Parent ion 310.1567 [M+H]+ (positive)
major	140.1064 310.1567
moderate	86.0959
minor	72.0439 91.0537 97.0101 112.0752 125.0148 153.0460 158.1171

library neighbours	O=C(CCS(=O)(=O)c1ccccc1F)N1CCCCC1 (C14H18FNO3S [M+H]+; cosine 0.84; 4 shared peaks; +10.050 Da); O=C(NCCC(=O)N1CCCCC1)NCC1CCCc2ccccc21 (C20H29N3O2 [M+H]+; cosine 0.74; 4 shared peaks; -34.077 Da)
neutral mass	309.1496
formula	C17H24ClNO2
groups	amide, benzene ring, piperidine, aryl chloride
smiles	O=C(CCOCCCc1ccc(Cl)cc1)N1CCCCC1
instrument	Orbitrap ID-X
collision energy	20% (normalized)
